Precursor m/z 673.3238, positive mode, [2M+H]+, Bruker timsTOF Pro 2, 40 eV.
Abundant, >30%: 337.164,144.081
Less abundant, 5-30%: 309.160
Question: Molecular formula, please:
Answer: C19H20N4O2
Question: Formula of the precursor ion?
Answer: C38H41N8O4+
Question: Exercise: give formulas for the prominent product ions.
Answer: 337.164 C19H21N4O2+, 144.081 C10H10N+
Question: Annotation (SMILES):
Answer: c1ccc(CC(=O)OC)cc1NC(C)c1cn(-c2ccccc2)nn1
